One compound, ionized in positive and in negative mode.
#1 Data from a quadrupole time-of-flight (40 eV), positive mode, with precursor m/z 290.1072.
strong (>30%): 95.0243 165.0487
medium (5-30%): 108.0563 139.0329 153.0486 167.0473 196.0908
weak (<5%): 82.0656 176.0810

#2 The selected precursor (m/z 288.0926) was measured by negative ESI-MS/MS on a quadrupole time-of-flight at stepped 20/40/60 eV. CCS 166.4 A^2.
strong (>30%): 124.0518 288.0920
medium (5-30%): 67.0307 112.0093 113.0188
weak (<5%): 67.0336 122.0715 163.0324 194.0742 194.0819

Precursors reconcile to 289.0999 from 290.1072 as [M+H]+, 289.0999 from 288.0926 as [M-H]-.
Predicted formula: C13H15N5OS. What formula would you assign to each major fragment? from the [M+H]+ precursor, 196.0908 C9H14N3S+; 165.0487 C8H9N2S+; 153.0486 C7H9N2S+; 139.0329 C6H7N2S+; 95.0243 C4H3N2O+. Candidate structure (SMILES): Cc1cn2c(CN(C)C(=O)c3cc[nH]n3)c(C)nc2s1.
